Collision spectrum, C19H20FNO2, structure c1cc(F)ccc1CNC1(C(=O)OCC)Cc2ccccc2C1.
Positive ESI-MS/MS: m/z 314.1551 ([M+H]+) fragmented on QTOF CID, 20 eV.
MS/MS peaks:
109.045: 100 [C7H6F+]
130.066: 2
223.093: 6 [C16H12F+]
240.119: 52 [C16H15FN+]
314.156: 40 [C19H21FNO2+]
